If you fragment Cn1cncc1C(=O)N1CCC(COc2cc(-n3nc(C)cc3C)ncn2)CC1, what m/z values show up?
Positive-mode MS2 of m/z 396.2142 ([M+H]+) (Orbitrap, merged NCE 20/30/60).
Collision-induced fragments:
81.0444 = 5.7 <C4H5N2+>; 97.0757 = 5.9 <C5H9N2+>; 109.0393 = 100.0 <C5H5N2O+>; 191.0926 = 3.6 <C9H11N4O+>; 206.1290 = 74.5 <C11H16N3O+>; 396.2148 = 20.3 <C20H26N7O2+>
